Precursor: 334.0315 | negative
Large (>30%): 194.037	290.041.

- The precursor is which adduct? [M-H]-
- What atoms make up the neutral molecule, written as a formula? C16H14ClNO3S
- Major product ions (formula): 290.041 C15H13ClNOS-; 194.037 C10H9ClNO-
- Characteristic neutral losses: CO2 (carbon dioxide) to 290.041
- SMILES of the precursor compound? O=C(O)c1ccc(CNC(=O)C2(c3cccc(Cl)c3)CC2)s1
- Instrument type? Bruker timsTOF Pro 2
- Which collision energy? 20 eV
- CCS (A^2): 193.8
